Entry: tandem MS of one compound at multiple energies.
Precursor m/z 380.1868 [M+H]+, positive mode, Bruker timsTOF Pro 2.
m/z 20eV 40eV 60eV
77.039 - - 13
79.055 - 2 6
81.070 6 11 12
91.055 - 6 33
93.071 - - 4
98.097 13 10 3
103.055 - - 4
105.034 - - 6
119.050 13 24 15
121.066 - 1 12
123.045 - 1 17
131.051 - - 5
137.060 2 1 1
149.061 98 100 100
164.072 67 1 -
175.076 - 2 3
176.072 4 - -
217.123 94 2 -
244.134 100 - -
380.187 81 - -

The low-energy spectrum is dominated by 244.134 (C15H18NO2+), the high-energy spectrum by 149.061 (C9H9O2+).
FRAGMENTS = 244.134 C15H18NO2+; 217.123 C14H17O2+; 164.072 C9H10NO2+; 149.061 C9H9O2+; 123.045 C7H7O2+; 121.066 C8H9O+; 119.050 C8H7O+; 98.097 C6H12N+
FORMULA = C23H25NO4
SMILES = c1(C2(CNC(=O)C3Cc4ccccc4O3)CCCC2)ccc2c(c1)OCCO2
